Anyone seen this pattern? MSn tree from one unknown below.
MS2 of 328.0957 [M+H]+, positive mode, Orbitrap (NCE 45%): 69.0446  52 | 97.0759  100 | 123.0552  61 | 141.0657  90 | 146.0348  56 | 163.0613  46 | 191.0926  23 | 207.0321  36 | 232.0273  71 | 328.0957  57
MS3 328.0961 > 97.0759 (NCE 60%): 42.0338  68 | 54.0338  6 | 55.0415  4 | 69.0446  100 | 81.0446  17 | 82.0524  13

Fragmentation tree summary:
C16H15ClN5O+ -(C11H6ClN3O)-> C5H9N2+
Formula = C16H14ClN5O
Smiles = CCn1ccc(C(=O)Nc2cnc(-c3cccc(Cl)c3)nc2)n1
